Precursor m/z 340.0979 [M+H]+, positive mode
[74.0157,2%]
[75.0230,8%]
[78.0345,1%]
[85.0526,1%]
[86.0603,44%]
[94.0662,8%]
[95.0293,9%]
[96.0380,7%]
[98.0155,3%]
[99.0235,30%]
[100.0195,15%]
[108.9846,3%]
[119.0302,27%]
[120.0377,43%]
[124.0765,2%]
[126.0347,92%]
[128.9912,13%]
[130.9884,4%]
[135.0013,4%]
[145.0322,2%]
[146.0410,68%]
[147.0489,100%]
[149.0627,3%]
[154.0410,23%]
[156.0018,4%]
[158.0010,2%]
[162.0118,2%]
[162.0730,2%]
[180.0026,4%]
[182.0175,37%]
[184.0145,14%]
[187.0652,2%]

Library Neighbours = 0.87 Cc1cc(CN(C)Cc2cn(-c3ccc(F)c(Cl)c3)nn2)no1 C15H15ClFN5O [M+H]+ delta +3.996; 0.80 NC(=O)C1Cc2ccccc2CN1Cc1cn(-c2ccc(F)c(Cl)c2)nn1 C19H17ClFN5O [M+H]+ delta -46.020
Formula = C14H15ClFN5O2
Rdbe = 9
Smiles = NC(=O)C1COCCN1Cc1cn(-c2ccc(F)c(Cl)c2)nn1
Instrument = Bruker timsTOF Pro 2
Collision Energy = 60 eV
Ccs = 176.8
